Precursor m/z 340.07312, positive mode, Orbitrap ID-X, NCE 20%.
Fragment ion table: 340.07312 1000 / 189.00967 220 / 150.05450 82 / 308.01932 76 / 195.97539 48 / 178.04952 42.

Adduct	[M+H]+
Formula	C19H14ClNO3
Smiles	O=C(Nc1ccc2c(c1)OCCO2)c1cccc2c(Cl)cccc12
